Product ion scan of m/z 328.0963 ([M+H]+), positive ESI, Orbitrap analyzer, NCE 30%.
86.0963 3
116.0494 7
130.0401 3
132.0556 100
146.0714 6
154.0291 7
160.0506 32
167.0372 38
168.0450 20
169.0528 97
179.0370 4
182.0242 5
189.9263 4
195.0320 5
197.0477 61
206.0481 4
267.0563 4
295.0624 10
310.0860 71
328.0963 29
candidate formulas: C10H19Cl2F4N3 (-0.6 ppm), C16H14ClN5O (+1.0 ppm), C8H17F4N3O4S (+4.4 ppm), C14H18FN3OS2 (+4.6 ppm); 33 CHNOPSFCl formulas within 5 ppm
formula: C16H14ClN5O
fragments: 310.0860 C16H13ClN5+; 197.0477 C9H10ClN2O+; 169.0528 C8H10ClN2+; 167.0372 C8H8ClN2+; 132.0556 C7H6N3+
neutral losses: H2O (water) to 310.0860
smiles: CN(C)c1c(Cl)cccc1NC(=O)c1nnc2ccccc2n1
